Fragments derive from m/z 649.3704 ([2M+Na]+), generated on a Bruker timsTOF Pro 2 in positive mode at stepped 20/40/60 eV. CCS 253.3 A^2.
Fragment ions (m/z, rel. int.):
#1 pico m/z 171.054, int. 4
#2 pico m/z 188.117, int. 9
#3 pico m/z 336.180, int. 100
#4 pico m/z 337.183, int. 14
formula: C17H23N5O
smiles: Cc1cnn(C2CCN(C(=O)NCCc3ccccn3)CC2)c1
